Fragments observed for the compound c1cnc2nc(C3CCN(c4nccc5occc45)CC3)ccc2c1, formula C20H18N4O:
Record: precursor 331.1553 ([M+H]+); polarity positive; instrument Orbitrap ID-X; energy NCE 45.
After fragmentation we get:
119.036:2[C7H5NO+] 131.060:2[C8H7N2+] 132.068:4[C8H8N2+] 147.055:4[C8H7N2O+] 169.076:2[C11H9N2+] 171.091:47[C11H11N2+] 173.083:2[C11H11NO+] 183.068:3[C12H9NO+] 183.091:5[C12H11N2+] 195.091:3[C13H11N2+] 197.107:100[C13H13N2+] 200.094:12[C12H12N2O+] 201.102:3[C12H13N2O+] 329.139:3 331.155:27[C20H19N4O+]
